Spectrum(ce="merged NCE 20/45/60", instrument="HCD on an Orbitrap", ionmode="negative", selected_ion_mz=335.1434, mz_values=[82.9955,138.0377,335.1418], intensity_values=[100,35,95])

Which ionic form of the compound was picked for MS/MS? [M-H]-
exact_mass_neutral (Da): 336.1508
Which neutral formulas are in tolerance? C17H24N2O3S (-0.3 ppm), C11H23F3N2O6 (-0.4 ppm), C20H20F4 (+1.7 ppm), C14H25FN2O4S (-3.7 ppm); 24 CHNOPSFCl formulas within 5 ppm
Give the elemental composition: C17H24N2O3S
Tentative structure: CC1CCCCC1NC(=O)C1COCC(=O)N1Cc1cccs1
